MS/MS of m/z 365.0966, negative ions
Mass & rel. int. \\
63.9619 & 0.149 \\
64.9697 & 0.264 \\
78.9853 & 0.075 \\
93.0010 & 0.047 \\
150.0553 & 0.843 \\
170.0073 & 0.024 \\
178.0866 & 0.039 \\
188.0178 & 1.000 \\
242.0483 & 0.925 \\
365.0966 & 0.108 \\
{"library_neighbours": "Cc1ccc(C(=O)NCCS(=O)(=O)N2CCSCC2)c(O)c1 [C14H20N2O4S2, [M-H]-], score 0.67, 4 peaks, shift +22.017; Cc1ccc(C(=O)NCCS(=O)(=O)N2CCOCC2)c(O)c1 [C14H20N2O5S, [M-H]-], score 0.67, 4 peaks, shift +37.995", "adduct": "[M-H]-", "neutral_mass": "366.1050", "formula": "C17H19FN2O4S", "fragments": "242.0483 C10H12NO4S-; 150.0553 C8H8NO2-; 64.9697 HO2S-", "smiles": "COc1cccc(C(=O)NCCS(=O)(=O)NCc2ccc(F)cc2)c1", "instrument": "Orbitrap ID-X", "collision_energy": "30% (normalized)"}
